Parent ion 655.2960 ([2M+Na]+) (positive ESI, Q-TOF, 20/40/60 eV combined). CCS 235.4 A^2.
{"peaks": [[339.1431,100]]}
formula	C16H20N4O3
